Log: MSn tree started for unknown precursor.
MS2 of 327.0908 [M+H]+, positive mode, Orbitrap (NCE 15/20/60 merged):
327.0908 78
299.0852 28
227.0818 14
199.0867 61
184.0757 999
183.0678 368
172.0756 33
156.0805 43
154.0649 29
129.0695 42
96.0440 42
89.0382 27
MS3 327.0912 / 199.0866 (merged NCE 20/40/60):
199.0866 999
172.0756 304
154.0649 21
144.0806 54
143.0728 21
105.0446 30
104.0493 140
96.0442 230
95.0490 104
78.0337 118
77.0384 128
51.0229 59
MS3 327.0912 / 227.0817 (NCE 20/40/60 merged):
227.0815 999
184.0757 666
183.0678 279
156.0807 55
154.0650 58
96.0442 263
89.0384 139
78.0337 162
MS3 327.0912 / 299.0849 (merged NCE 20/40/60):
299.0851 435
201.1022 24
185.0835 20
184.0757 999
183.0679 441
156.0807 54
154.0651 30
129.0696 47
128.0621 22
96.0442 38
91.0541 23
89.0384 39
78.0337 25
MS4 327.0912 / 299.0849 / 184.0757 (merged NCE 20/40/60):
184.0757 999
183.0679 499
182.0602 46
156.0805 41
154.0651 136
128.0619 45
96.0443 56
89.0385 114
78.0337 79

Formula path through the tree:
C16H15N4O2S+, minus C4H4N2OS gives C12H11N2O+
C16H15N4O2S+, minus C3H4N2S gives C13H11N2O2+
C16H15N4O2S+, minus N2 gives C16H15N2O2S+, minus C4H5NOS gives C12H10NO+
Elemental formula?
C16H14N4O2S
Output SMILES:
Cc1nnsc1C(=O)NCc1cccc(Oc2ccccn2)c1
